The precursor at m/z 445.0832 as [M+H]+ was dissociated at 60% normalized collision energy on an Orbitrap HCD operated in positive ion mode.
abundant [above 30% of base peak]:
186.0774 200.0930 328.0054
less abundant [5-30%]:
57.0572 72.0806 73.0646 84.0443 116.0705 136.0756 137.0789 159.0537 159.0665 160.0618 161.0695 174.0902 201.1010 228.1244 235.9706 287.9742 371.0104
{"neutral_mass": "444.0771", "precursor_ion": "C15H22IN6O2+", "fragments": "328.0054 C10H11IN5+, 287.9742 C7H7IN5+, 200.0930 C10H10N5+, 116.0705 C5H10NO2+, 72.0806 C4H10N+", "formula": "C15H21IN6O2", "rdbe": "8", "groups": "methoxy; carbamate; pyrazole; pyrimidine", "smiles": "COC(=O)NC(C)CNc1nccc(-c2cn(C(C)C)nc2I)n1"}
